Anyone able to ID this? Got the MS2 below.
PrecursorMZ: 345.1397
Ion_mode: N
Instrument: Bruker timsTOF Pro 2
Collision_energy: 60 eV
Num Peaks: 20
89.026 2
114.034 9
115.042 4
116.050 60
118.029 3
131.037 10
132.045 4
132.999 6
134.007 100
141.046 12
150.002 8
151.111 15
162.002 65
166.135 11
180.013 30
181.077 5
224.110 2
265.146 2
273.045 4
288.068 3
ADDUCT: [M-H]-
NEUTRAL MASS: 346.1463
FORMULA: C17H22N4O2S
RDBE: 9
SMILES: Cc1ccc(C#N)cc1S(=O)(=O)Nc1cc(CC(C)(C)C)nn1C
